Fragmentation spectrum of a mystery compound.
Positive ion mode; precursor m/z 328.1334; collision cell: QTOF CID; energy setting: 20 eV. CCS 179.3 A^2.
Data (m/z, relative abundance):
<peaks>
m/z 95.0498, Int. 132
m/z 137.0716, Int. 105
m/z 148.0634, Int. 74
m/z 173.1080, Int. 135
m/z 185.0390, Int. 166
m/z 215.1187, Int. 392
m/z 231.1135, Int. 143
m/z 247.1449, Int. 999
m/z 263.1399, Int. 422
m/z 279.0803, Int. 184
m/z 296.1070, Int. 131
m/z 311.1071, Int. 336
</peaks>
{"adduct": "[M+H]+", "neutral_losses": "H3N (ammonia) to 311.1071", "formula": "C14H21N3O4S", "groups": "amide; methoxy; aniline nitrogen; sulfonamide; benzene ring", "smiles": "O=S(N)(=O)c1ccc(NC)c(NC(=O)CC2(OC)CCC2)c1"}
